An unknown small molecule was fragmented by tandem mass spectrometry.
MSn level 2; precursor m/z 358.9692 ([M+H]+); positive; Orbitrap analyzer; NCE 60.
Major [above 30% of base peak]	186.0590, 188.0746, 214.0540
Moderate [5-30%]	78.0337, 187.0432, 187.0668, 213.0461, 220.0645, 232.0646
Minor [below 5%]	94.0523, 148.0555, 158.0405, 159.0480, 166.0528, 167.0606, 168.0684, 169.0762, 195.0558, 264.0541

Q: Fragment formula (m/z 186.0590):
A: C11H7FN2+
Q: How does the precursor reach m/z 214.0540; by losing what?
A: H2IO
Q: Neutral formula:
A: C12H8FIN2O2
Q: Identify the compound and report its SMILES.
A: c1(Nc2cnccc2C(=O)O)ccc(I)cc1F
